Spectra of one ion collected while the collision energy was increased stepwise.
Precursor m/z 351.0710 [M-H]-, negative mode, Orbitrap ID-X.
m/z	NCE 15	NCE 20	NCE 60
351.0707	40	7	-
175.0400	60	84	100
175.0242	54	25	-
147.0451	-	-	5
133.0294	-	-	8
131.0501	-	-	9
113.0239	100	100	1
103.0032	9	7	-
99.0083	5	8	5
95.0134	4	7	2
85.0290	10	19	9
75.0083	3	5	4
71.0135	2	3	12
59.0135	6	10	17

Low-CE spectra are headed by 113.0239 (C5H5O3-); high-CE spectra are headed by 175.0400 (C10H7O3-).
Q: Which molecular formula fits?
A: C16H16O9
Q: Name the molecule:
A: 4-Methylumbelliferylglucuronide
Q: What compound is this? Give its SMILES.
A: Cc1cc(=O)oc2cc(OC3OC(C(=O)O)C(O)C(O)C3O)ccc12
